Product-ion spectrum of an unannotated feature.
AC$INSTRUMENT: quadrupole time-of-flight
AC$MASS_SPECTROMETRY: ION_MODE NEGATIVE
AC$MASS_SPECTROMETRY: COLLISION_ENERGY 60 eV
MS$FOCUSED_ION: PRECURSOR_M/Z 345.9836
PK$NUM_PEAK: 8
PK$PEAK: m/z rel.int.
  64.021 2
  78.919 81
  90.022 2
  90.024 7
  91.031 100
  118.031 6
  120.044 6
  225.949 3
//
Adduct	[M-H]-
Neutral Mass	346.9906
Precursor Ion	C14H9BrN3O3-
Fragments	120.044 C7H6NO-, 118.031 C7H4NO-, 91.031 C5H3N2-, 90.024 C5H2N2-, 78.919 Br-
Diagnostic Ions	78.919 = bromide
Formula	C14H10BrN3O3
Rdbe	11
Groups	amide; nitrile; benzene ring; aryl bromide
Smiles	N#Cc1c[nH]c(C(=O)NCc2cc(Br)c3c(c2)OCO3)c1
